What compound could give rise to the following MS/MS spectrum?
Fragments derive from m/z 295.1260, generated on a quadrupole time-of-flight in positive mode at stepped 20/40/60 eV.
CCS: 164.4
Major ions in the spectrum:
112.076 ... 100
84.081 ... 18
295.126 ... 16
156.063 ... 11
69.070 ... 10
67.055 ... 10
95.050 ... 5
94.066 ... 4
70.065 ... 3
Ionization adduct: [M+H]+
Exact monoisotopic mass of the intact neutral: 294.1180
Precursor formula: C15H17F2N2O2+
Fragment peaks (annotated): 156.063 C8H8F2N+, 112.076 C6H10NO+, 95.050 C6H7O+, 94.066 C6H8N+, 84.081 C5H10N+, 69.070 C5H9+, 67.055 C5H7+
Determine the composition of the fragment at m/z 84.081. C5H10N+
What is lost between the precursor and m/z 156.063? C7H9NO2
Best-fit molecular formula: C15H16F2N2O2
rdbe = 8
Functional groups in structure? amide, lactam, benzene ring, aryl fluoride
Proposed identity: 7-(4,7-difluoro-2,3-dihydro-1H-indole-1-carbonyl)azepan-2-one
Structure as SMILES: C1CN(C(=O)C2CCCCC(=O)N2)c2c(F)ccc(F)c21
